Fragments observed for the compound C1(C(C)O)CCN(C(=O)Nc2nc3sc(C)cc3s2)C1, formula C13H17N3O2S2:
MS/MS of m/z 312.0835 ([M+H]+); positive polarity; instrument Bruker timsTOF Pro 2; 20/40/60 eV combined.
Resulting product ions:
Big peaks:
98.0968 [C6H12N+], 116.1075 [C6H14NO+], 142.0868 [C7H12NO2+], 196.9844 [C7H5N2OS2+], 312.0843 [C13H18N3O2S2+]
Mid-size peaks:
69.0703 [C5H9+], 81.0701 [C6H9+], 99.0807 [C6H11O+], 128.9832, 168.9892 [C6H5N2S2+], 171.0051 [C6H7N2S2+], 198.9806
Collision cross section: 174.0
